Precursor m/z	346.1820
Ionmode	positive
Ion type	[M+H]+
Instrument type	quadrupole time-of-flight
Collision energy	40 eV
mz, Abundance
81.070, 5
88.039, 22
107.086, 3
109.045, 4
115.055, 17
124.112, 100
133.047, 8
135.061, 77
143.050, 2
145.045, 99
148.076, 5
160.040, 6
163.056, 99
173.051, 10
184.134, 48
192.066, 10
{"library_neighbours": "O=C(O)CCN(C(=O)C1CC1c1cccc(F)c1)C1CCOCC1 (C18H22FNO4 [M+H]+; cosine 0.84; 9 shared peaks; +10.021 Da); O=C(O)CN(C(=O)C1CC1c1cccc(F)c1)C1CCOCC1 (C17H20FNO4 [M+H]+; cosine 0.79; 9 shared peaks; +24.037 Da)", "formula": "C20H24FNO3", "fragments": "184.134 C10H18NO2+; 163.056 C10H8FO+; 145.045 C10H6F+; 135.061 C9H8F+; 124.112 C8H14N+", "smiles": "COC(=O)C1CC2CCCCC2N1C(=O)C1CC1c1ccc(F)cc1"}
